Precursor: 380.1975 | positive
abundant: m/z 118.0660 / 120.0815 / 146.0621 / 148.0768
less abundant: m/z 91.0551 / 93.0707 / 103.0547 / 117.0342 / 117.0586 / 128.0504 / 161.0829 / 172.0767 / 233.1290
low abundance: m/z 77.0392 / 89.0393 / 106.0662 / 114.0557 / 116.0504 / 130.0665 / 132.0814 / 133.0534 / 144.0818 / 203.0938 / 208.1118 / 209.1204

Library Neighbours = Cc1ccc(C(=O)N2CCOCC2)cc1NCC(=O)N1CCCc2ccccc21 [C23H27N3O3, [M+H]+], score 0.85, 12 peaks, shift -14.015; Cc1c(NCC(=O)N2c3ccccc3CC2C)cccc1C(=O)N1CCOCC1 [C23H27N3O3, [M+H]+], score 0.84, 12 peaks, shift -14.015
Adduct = [M+H]+
Neutral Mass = 379.1896
Formula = C22H25N3O3
Fragments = 233.1290 C13H17N2O2+; 148.0768 C9H10NO+; 146.0621 C9H8NO+; 120.0815 C8H10N+; 118.0660 C8H8N+
Diagnostic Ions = 91.0551 = benzyl/tropylium
Groups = amide, aniline nitrogen, benzene ring, morpholine
Smiles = Cc1ccc(C(=O)N2CCOCC2)cc1NCC(=O)N1CCc2ccccc21
Instrument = Bruker timsTOF Pro 2
Collision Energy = 60 eV
Ccs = 191.1
